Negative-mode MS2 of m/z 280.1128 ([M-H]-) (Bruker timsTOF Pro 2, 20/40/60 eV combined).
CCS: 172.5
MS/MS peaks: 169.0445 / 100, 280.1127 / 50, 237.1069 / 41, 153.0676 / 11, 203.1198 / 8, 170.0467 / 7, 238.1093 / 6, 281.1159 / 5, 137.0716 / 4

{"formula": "C13H19N3O2S", "smiles": "CCCc1cc(O)nc(SC2CCCCNC2=O)n1", "name": "3-[(4-hydroxy-6-propylpyrimidin-2-yl)sulfanyl]azepan-2-one"}
